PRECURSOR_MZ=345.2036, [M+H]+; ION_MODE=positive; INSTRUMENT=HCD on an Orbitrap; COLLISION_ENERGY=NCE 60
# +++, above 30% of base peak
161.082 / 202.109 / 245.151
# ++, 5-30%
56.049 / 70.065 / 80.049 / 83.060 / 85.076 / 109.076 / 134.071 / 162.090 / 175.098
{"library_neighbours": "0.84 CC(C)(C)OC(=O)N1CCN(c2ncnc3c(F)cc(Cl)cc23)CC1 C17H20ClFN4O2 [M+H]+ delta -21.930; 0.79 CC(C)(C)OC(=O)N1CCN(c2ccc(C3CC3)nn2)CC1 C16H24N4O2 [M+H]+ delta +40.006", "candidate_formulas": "C17H24N6O2 (+0.7 ppm), C17H32N2OS2 (+2.1 ppm), C16H29ClN4O2 (-4.6 ppm); 17 CHNOPSFCl formulas within 5 ppm", "formula": "C17H24N6O2", "precursor_ion": "C17H25N6O2+", "neutral_losses": "C5H8O2 (a Boc group, as isobutene + CO2) to 245.151", "rdbe": "9", "smiles": "Cn1cc(-c2cncc(N3CCN(C(=O)OC(C)(C)C)CC3)n2)cn1"}
